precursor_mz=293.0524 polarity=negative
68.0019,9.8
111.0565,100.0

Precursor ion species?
[M-H]-
What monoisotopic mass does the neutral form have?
294.0594
Possible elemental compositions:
C14H15ClN2OS (+1.1 ppm), C17H8F2N2O (-2.7 ppm), C9H15N2O7P (-6.8 ppm); 60 CHNOPSFCl formulas within 10 ppm
Formula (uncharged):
C14H15ClN2OS
IHD?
8
Substructure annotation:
amide; benzene ring; thiazole; aryl chloride
Assigned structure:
Cc1sc(NC(=O)C(C)C)nc1-c1ccc(Cl)cc1
Instrument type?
Bruker timsTOF Pro 2
Energy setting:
60 eV
CCS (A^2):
172.6
